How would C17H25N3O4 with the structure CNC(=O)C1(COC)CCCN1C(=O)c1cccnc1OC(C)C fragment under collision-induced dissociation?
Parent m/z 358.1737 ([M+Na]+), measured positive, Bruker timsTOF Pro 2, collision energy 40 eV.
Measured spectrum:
Mid-size peaks [5-30%]:
358.177 [C17H25N3NaO4+], 316.127 [C14H19N3NaO4+]
Big peaks [30-100%]:
195.111 [C8H16N2NaO2+], 144.006 [C6H3NNaO2+]
CCS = 180.4
